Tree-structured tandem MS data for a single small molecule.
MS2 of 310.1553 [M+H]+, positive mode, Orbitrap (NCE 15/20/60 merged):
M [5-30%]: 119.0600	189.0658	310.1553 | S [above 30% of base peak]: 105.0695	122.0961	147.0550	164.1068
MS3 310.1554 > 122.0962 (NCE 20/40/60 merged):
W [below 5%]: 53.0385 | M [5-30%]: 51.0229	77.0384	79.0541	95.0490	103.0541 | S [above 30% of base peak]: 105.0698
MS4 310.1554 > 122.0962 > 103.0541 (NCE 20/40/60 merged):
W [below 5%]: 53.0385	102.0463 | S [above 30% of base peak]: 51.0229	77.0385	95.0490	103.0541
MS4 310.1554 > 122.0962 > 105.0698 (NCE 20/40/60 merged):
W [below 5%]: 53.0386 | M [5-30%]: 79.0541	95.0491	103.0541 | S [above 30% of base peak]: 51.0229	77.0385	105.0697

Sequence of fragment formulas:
C18H20N3O2+ -(C10H8N2O2)-> C8H12N+ -(H5N)-> C8H7+
C18H20N3O2+ -(C10H8N2O2)-> C8H12N+ -(H3N)-> C8H9+
Top-ranked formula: C18H19N3O2
Tentative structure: O=C(CC1Nc2ccccc2NC1=O)NCCc1ccccc1
